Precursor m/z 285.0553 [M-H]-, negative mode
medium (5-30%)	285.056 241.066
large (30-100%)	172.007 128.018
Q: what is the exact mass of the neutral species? 286.0623. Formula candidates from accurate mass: C11H14N2O5S (+0.8 ppm), C11H11F5O3 (-0.9 ppm), C10H16ClFO6 (+2.2 ppm), C12H7FN6O2 (+3.9 ppm), C7H13F2N4O4P (-5.8 ppm); 53 CHNOPSFCl formulas within 10 ppm. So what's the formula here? C11H14N2O5S. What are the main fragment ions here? 241.066 C10H13N2O3S-; 128.018 C5H6NOS-. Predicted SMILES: COCc1nc(C(=O)N2CCOCC2C(=O)O)cs1. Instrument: Bruker timsTOF Pro 2. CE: 20 eV. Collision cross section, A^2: 174.7.
